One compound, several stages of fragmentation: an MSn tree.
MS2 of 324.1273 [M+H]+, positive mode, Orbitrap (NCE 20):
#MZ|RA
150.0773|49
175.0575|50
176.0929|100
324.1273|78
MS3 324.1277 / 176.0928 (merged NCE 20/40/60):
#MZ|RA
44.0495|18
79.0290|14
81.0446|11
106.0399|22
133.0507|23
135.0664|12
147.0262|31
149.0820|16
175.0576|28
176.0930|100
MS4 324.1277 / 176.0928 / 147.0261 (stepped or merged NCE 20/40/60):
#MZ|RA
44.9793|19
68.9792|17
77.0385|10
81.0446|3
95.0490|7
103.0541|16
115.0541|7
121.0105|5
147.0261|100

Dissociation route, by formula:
C17H18N5S+, minus C9H8S gives C8H10N5+
formula	C17H17N5S
smiles	CC(Cc1csc2ccccc12)Nc1ncnc2c1ncn2C
